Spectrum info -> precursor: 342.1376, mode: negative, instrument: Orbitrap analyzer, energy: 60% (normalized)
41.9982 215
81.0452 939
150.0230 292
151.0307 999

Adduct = [M-H]-
Candidate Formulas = C17H18FN5O2 (+1.2 ppm), C11H24Cl2FN7 (-1.6 ppm), C10H26N5O4PS (+1.6 ppm), C15H23FN3O3P (-3.6 ppm); 22 CHNOPSFCl formulas within 5 ppm
Formula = C17H18FN5O2
Fragments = 81.0452 C4H5N2-, 41.9982 CNO-
Diagnostic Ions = 41.9982 = cyanate
Smiles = Cn1cc(C(=O)NC2CCN(c3nc4c(F)cccc4o3)CC2)cn1
